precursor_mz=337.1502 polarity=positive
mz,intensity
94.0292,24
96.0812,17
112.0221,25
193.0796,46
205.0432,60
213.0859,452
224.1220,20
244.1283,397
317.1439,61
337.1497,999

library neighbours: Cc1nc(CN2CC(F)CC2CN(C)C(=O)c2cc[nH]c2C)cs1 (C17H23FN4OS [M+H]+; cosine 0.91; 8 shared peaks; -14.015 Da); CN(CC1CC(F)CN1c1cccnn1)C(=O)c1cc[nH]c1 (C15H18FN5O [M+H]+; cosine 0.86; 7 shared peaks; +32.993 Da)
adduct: [M+H]+
formula: C16H21FN4OS
smiles: Cc1nc(CN2CC(F)CC2CN(C)C(=O)c2cc[nH]c2)cs1
instrument: Bruker timsTOF Pro 2
collision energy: 20 eV
ccs: 175.3
